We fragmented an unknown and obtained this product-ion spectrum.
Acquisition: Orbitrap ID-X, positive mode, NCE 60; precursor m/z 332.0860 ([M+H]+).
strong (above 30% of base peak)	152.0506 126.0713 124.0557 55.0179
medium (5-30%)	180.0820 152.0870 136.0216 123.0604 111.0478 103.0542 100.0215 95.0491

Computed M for [M+H]+: 332.0860 - 1.0073 = 331.0787
Mass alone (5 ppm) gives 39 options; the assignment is C16H14FN3O2S, error -1.1 ppm, RDBE 11.
The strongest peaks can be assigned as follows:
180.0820 C10H11FNO+, loss of C6H4N2OS
152.0506 C8H7FNO+, loss of C8H8N2OS
126.0713 C7H9FN+, loss of C9H6N2O2S
124.0557 C7H7FN+, loss of C9H8N2O2S
55.0179 C3H3O+, loss of C13H12FN3OS
Candidate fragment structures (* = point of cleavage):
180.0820 *CCC(=O)N(C)c1ccccc1F
152.0506 *C(=O)N(C)c1ccccc1F
126.0713 *N(C)c1ccccc1F
124.0557 *N(C)c1ccccc1F
Annotation: CN(C(=O)CCc1nc(-c2cccs2)no1)c1ccccc1F, C16H14FN3O2S
